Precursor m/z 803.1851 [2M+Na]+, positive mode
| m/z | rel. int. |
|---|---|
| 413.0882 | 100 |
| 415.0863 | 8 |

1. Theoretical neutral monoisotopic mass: 390.0982
2. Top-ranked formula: C19H19ClN2O5
3. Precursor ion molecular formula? C38H38Cl2N4NaO10+
4. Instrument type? Bruker timsTOF Pro 2
5. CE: 20/40/60 eV combined
6. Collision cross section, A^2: 260.2
